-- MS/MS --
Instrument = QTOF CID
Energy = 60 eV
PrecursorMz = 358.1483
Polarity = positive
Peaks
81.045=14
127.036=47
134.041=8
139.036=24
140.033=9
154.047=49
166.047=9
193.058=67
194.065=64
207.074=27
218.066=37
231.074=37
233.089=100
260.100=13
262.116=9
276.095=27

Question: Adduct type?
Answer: [M+H]+
Question: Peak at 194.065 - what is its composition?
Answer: C10H8F2N2+
Question: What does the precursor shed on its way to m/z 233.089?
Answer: C5H7N3O
Question: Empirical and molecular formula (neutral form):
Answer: C18H17F2N5O
Question: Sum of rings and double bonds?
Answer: 12
Question: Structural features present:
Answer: amide, benzene ring, imidazole, pyrazole, aryl fluoride
Question: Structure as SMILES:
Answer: O=C(Cn1cccn1)NC1CCc2nc(-c3ccc(F)cc3F)cn2C1
